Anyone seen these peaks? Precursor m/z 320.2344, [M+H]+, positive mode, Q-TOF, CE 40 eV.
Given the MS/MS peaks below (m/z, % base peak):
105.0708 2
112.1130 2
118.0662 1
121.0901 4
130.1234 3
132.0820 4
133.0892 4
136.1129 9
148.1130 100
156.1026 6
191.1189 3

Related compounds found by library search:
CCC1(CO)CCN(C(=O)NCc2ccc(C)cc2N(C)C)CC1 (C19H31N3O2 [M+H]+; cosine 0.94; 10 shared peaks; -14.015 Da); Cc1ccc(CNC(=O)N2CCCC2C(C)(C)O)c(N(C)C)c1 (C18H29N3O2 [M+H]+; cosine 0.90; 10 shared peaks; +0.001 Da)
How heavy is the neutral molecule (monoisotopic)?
319.2260
Best-fit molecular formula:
C18H29N3O2
Assign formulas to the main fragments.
156.1026 C8H14NO2+; 148.1130 C10H14N+; 136.1129 C9H14N+
Calc. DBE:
6
Proposed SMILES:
O=C(NCc1ccc(C)cc1N(C)C)N1CCC(C)(CO)CC1
Compound:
N-{[2-(dimethylamino)-4-methylphenyl]methyl}-4-(hydroxymethyl)-4-methylpiperidine-1-carboxamide
